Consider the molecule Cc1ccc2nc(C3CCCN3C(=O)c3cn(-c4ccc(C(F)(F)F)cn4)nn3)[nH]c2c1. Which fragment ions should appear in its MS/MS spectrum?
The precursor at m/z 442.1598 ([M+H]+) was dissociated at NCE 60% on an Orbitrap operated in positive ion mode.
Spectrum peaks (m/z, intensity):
major (over 30%): 70.0649 [C4H8N+] 133.0759 [C8H9N2+] 164.0318 170.0839 185.1074 [C12H13N2+] 213.0273
moderate (5 to 30%): 145.0758 [C9H9N2+] 171.0788 172.0995 173.1074 [C11H13N2+] 183.0919 [C12H11N2+] 187.0478
